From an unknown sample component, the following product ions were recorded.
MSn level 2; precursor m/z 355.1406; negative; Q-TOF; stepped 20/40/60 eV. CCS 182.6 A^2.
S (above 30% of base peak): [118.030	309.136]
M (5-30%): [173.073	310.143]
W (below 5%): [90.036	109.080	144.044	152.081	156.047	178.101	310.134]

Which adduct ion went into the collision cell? [M+HCOO]-. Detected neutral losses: CH2O2 (formic acid from the adduct) to 309.136. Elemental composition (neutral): C17H18N4O2. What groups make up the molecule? amide; nitrile; benzene ring; pyrazole. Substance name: 4-({1-[2-(3,5-dimethyl-1H-pyrazol-4-yl)acetyl]azetidin-3-yl}oxy)benzonitrile. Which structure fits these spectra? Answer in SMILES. Cc1n[nH]c(C)c1CC(=O)N1CC(Oc2ccc(C#N)cc2)C1.
